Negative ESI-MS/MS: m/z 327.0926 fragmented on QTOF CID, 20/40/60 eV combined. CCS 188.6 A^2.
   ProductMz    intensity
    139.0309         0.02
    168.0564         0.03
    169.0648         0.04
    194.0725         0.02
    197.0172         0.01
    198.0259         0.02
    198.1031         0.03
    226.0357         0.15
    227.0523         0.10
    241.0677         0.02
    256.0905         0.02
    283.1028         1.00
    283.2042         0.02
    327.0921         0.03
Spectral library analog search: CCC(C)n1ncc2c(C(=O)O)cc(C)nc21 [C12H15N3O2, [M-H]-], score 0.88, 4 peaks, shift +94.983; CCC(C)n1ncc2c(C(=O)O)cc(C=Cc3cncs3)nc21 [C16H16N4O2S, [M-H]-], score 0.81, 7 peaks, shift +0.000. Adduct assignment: [M-H]-. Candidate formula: C16H16N4O2S. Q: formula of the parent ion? C16H15N4O2S-. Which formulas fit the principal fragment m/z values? 283.1028 C15H15N4S-. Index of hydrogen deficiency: 11. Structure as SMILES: CCC(C)n1ncc2c(C(=O)O)cc(C=Cc3nccs3)nc21.
